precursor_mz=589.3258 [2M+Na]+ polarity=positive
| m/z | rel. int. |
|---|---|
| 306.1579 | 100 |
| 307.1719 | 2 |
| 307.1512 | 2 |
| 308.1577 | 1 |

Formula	C17H21N3O
Fragments	306.1579 C17H21N3NaO+
Instrument	Bruker timsTOF Pro 2
Collision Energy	stepped 20/40/60 eV
Ccs	235.6
